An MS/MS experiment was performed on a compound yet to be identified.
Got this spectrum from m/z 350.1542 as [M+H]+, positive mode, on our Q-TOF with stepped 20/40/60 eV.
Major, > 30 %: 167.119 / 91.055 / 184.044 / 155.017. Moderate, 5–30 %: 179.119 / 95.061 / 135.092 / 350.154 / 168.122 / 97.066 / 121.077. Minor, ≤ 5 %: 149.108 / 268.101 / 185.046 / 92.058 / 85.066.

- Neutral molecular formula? C17H23N3O3S
- SMILES: Cc1ccccc1S(=O)(=O)NCC1CCCOC1c1cnn(C)c1
